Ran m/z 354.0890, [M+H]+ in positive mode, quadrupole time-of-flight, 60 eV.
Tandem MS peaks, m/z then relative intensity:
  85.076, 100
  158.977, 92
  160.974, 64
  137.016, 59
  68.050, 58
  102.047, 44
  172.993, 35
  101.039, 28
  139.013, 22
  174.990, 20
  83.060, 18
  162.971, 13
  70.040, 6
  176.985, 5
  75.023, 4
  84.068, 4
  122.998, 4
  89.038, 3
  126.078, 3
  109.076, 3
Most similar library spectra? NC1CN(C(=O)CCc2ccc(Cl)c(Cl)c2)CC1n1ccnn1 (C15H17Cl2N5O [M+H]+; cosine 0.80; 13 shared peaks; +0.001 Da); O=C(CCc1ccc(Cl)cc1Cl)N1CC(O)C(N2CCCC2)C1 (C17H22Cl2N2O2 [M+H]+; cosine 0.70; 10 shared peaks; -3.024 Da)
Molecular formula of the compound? C15H17Cl2N5O
Fragment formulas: 158.977 C7H5Cl2+, 137.016 C8H6Cl+, 102.047 C8H6+, 85.076 C4H9N2+, 68.050 C4H6N+
Enter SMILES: NC1CN(C(=O)CCc2ccc(Cl)cc2Cl)CC1n1ccnn1
Can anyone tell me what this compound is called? 1-[(3R,4S)-3-amino-4-(1H-1,2,3-triazol-1-yl)pyrrolidin-1-yl]-3-(2,4-dichlorophenyl)propan-1-one
